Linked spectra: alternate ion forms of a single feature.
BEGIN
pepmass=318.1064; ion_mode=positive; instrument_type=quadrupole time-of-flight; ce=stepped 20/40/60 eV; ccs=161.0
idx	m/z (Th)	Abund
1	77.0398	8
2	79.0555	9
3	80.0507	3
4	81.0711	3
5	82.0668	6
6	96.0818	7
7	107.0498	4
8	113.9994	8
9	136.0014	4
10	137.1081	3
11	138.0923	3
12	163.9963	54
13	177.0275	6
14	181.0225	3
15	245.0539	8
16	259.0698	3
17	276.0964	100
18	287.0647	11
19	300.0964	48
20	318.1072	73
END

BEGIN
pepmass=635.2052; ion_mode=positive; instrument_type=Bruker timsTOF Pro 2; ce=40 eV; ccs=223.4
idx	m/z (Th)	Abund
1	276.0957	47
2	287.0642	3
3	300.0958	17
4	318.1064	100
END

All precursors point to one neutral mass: 317.0991 from 318.1064 as [M+H]+; 317.0990 from 635.2052 as [2M+H]+.
{"formula": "C13H14F3N3O3", "fragments": "from the [M+H]+ precursor, 300.0964 C13H13F3N3O2+, 287.0647 C12H10F3N2O3+, 276.0964 C11H13F3N3O2+, 245.0539 C10H8F3N2O2+, 163.9963 C5HF3NO2+", "smiles": "CN1CC2CCC(CC1=O)N2C(=O)c1ncoc1C(F)(F)F"}
